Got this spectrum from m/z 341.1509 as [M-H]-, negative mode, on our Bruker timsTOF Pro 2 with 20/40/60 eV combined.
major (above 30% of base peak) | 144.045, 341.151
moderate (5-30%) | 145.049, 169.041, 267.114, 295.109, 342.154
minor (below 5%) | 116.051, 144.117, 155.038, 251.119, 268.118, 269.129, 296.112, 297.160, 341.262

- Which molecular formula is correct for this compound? C19H22N2O4
- List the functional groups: ester, amide, benzene ring, pyridine
- Structure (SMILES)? CCOC(=O)C1(NC(=O)c2cc3ccccc3c(=O)[nH]2)CCCCC1
